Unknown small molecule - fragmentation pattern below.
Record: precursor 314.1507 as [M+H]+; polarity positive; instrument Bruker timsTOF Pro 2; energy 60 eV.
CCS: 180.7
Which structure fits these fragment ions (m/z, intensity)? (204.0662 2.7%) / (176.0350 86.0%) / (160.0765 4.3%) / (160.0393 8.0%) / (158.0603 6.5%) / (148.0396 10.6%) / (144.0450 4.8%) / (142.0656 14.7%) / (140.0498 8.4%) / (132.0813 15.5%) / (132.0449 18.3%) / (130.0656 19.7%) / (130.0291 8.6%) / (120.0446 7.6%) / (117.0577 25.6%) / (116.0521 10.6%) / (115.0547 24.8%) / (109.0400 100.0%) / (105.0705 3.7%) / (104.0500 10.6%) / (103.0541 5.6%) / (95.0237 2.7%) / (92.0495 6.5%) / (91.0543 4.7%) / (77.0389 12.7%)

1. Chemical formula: C17H19N3O3
2. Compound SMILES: c1(C(=O)OCC)ccc2c(c1)CCCN2C(=O)c1ccnn1C
